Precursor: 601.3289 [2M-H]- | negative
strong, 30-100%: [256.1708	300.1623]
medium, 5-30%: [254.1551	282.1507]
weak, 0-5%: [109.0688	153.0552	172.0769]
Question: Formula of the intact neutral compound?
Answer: C18H23NO3
Question: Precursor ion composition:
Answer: C36H45N2O6-
Question: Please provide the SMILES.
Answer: c1cc(CNC(=O)C2CCCC(C(=O)O)C2)ccc1C1CC1
Question: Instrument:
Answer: Bruker timsTOF Pro 2
Question: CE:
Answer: 60 eV
Question: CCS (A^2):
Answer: 241.7
